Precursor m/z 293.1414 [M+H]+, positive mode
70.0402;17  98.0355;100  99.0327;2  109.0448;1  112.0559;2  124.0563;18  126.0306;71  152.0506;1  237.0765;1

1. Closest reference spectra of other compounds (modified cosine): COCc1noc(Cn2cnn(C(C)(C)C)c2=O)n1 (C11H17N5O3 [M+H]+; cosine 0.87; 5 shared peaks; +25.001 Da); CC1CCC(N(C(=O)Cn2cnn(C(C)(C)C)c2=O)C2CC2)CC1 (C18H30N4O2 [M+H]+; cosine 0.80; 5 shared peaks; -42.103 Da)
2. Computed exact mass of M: 292.1336
3. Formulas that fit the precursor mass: C16H21ClN2O (-0.4 ppm), C9H20F4N4S (-1.2 ppm), C14H17FN4O2 (+1.9 ppm), C9H20N6O3S (+8.1 ppm); 22 CHNOPSFCl formulas within 10 ppm
4. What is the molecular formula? C14H17FN4O2
5. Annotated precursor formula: C14H18FN4O2+
6. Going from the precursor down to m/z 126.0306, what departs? C10H14FN
7. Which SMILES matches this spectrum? CC(C)(C)n1ncn(CC(=O)Nc2ccccc2F)c1=O
8. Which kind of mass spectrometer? Bruker timsTOF Pro 2
9. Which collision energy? 40 eV
10. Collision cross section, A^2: 170.5
